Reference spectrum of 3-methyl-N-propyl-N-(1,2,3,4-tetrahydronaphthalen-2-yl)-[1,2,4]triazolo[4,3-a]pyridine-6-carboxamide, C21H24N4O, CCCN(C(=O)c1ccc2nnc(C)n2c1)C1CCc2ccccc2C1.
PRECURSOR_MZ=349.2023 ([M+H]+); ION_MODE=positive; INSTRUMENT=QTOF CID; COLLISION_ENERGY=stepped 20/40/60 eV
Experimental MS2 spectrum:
81.045: 42
93.045: 66
108.056: 87
110.072: 48
132.056: 54
134.072: 177
150.103: 94
162.067: 361
177.078: 51
188.144: 42
219.125: 387
349.203: 1000
Ion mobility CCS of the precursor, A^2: 190.0
